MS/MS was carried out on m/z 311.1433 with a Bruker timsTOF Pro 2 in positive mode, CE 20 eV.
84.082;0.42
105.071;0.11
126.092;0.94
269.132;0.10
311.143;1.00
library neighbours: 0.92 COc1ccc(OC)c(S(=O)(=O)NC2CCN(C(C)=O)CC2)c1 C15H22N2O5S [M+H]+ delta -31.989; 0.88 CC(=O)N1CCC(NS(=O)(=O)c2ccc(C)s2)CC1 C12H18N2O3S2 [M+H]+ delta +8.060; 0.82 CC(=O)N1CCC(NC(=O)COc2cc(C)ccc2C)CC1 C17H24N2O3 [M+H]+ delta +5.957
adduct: [M+H]+
formula: C15H22N2O3S
fragments: 126.092 C7H12NO+; 105.071 C8H9+; 84.082 C5H10N+
diagnostic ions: 84.082 = tetrahydropyridinium (piperidine type)
smiles: CC(=O)N1CCC(NS(=O)(=O)CCc2ccccc2)CC1
